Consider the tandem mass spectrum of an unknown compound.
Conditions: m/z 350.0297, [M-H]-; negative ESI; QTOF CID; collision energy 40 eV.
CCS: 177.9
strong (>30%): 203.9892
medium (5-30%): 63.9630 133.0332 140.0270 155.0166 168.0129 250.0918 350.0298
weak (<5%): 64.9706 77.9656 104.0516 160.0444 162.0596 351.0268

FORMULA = C13H18ClNO4S2
SMILES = Cc1ccc(S(=O)(=O)NCC2CCCS(=O)(=O)C2)c(Cl)c1
